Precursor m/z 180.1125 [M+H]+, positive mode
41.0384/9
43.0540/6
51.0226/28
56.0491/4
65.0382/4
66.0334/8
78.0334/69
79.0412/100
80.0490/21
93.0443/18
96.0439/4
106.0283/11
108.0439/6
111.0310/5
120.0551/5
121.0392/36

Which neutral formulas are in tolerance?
C9H13N3O (-3.6 ppm)
Chemical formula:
C9H13N3O
RDB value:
5
Q: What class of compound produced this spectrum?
Organoheterocyclic compounds > Pyridines and derivatives > Pyridinecarboxylic acids and derivatives
Predicted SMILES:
CC(C)NNC(=O)c1ccncc1
Compound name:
iproniazid
MS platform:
Orbitrap ID-X
Which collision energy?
60% (normalized)
